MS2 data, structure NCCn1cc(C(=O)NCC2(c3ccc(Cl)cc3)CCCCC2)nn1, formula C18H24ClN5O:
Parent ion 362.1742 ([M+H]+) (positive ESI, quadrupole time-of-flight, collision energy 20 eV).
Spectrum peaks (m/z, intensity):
#m/z (Th),Int.,ion
83.0612,0.05,
111.0558,1.00,
125.0158,0.13,C7H6Cl+
139.0318,0.06,C8H8Cl+
156.0888,0.10,C5H10N5O+
207.0941,0.16,C13H16Cl+
223.0643,0.04,
224.1205,0.14,C13H19ClN+
291.1271,0.03,
319.1326,0.05,C16H20ClN4O+
334.1682,0.06,
362.1743,0.39,C18H25ClN5O+
CCS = 187.9
